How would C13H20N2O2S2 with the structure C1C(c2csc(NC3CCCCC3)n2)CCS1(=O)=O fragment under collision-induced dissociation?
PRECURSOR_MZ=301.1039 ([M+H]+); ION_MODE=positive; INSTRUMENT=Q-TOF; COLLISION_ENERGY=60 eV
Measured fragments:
s, above 30% of base peak: 94.0656; 111.0267; 127.0327; 153.0487
m, 5-30%: 77.0393; 79.0547; 80.0503; 85.0113; 97.0110; 100.0221; 112.0312; 113.0174; 126.0290; 136.0219; 137.0196; 139.0328; 151.0327; 152.0399
w, below 5%: 93.0579; 110.0062
CCS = 171.2
